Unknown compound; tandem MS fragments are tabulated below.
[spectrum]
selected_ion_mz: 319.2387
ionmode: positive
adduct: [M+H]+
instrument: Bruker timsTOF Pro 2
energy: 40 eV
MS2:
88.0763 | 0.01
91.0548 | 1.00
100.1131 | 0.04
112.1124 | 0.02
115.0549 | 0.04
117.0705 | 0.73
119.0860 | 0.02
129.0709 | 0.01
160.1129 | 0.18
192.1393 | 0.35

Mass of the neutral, [M+H]+ basis: 319.2387 - 1.0073 = 318.2314 Da
Formula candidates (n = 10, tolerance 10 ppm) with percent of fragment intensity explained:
C12H30N8S 0.0 ppm, 1%
C19H30N2O2 +2.2 ppm, 99%
C14H31ClN6 +4.9 ppm, 1%
C14H28F2N6 -9.2 ppm, 1%
C19H30N2O2 accounts for the largest share of fragment intensity and is selected (+2.2 ppm, RDBE 6).
What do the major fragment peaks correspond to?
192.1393 C12H18NO+, loss of C7H13NO
160.1129 C11H14N+, loss of C8H17NO2
117.0705 C9H9+, loss of C10H22N2O2
115.0549 C9H7+, loss of C10H24N2O2
100.1131 C6H14N+, loss of C13H17NO2
91.0548 C7H7+, loss of C12H24N2O2; benzyl/tropylium
Substructure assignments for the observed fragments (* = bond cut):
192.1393 *CN(C)C(COC)Cc1ccccc1
160.1129 *CC(Cc1ccccc1)N(C)C*
117.0705 *CC(*)Cc1ccccc1
115.0549 *CC(*)Cc1ccccc1
The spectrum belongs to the C19H30N2O2 compound COCC(Cc1ccccc1)N(C)CC(=O)NC1CCCCC1.
Stereoisomers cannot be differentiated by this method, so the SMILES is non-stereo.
